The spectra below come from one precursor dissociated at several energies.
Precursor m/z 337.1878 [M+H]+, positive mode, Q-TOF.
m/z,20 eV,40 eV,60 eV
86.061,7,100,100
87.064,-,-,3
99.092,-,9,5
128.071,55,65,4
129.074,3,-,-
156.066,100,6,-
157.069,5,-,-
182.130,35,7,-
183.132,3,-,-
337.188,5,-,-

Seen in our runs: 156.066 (C7H10NO3+) tops the low-energy scan, 86.061 (C4H8NO+) tops the high-energy scan.
Exercise: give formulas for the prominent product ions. 182.130 C9H16N3O+, 156.066 C7H10NO3+, 128.071 C6H10NO2+, 86.061 C4H8NO+. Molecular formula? C16H24N4O4. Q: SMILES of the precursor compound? CC(=O)N1CCOCC1C(=O)N1CCN(Cc2cc(C)on2)CC1. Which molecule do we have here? 1-(3-{4-[(5-methyl-1,2-oxazol-3-yl)methyl]piperazine-1-carbonyl}morpholin-4-yl)ethan-1-one.
